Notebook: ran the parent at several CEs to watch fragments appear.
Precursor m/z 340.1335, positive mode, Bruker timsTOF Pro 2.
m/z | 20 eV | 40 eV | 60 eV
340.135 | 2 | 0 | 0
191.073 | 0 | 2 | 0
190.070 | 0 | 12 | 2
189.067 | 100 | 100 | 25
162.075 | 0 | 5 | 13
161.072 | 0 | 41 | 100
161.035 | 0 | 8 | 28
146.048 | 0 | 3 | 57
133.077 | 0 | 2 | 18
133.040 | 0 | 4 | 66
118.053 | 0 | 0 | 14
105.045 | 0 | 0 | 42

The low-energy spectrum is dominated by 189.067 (C10H9N2O2+), the high-energy spectrum by 161.072 (C9H9N2O+).
Which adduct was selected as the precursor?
[M+H]+
Give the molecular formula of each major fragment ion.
189.067 C10H9N2O2+; 161.072 C9H9N2O+; 161.035 C8H5N2O2+; 146.048 C8H6N2O+; 133.077 C8H9N2+; 133.040 C7H5N2O+; 118.053 C7H6N2+; 105.045 C6H5N2+
Candidate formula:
C15H21N3O4S
Any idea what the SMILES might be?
CCn1c(=O)[nH]c2ccc(C(=O)N(C)CCS(=O)(=O)CC)cc21
